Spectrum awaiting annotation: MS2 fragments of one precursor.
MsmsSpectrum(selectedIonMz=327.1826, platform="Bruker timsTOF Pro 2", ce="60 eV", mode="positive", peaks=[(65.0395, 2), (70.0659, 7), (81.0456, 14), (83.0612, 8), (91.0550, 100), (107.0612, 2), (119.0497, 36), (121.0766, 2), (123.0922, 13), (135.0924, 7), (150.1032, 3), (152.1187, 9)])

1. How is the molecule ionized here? [M+H]+
2. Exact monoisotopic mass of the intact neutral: 326.1743
3. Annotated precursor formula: C18H23N4O2+
4. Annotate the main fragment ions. 152.1187 C8H14N3+; 123.0922 C7H11N2+; 119.0497 C8H7O+; 91.0550 C7H7+; 81.0456 C4H5N2+
5. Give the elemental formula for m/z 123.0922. C7H11N2+
6. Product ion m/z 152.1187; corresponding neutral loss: C10H9NO2
7. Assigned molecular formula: C18H22N4O2
8. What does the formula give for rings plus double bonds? 10
9. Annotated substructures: amide, benzene ring, piperidine, pyrazole
10. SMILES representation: Cc1ccccc1C(=O)NCC(=O)N1CCCC(c2ccn[nH]2)C1
11. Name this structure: 2-methyl-N-{2-oxo-2-[3-(1H-pyrazol-5-yl)piperidin-1-yl]ethyl}benzamide
